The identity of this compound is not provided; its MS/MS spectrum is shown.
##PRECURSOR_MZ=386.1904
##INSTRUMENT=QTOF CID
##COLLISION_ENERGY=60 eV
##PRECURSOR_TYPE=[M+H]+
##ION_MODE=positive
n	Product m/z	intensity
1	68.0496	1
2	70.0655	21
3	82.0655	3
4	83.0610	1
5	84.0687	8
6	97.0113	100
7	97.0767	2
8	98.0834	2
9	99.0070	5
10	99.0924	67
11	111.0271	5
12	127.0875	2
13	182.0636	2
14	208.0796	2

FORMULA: C21H27N3O2S
SMILES: Cc1cccc(C)c1NC(=O)CN1CCN(C(=O)CCc2cccs2)CC1
